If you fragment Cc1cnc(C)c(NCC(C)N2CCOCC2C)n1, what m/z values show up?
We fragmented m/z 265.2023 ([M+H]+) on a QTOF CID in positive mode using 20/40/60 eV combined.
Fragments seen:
s (>30%): [164.119]
m (5-30%): [265.203 / 142.123 / 128.107 / 123.080 / 107.061 / 80.049]
w (<5%): [122.072 / 96.068 / 95.060 / 84.081]
Ion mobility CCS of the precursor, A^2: 158.3
